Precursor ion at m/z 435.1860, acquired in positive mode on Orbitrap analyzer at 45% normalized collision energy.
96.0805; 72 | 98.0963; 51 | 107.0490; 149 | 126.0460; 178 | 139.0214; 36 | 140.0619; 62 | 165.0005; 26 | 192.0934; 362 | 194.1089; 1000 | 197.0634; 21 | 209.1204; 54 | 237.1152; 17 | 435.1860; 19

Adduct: [M+H]+
Formula: C21H27FN4O3S
Fragments: 194.1089 C10H13FN3+; 192.0934 C10H11FN3+; 126.0460 C5H5FN3+; 107.0490 C7H7O+; 96.0805 C6H10N+
Rdbe: 10
Smiles: CC(C)S(=O)(=O)c1ccc(CC(=O)NCC2CCN(c3ncc(F)cn3)CC2)cc1
